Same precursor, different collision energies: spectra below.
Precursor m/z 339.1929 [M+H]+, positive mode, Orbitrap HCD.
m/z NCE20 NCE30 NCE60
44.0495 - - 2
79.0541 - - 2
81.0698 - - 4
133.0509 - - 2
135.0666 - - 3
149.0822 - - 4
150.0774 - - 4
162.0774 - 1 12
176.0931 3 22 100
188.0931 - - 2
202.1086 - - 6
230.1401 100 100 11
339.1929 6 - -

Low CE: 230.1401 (C12H16N5+) most intense. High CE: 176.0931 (C8H10N5+) most intense.
1. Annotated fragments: 230.1401 C12H16N5+; 176.0931 C8H10N5+; 162.0774 C7H8N5+
2. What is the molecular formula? C18H22N6O
3. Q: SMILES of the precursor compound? C1CCC(COc2cccc(C)n2)CN1c1ncnc2c1ncn2C
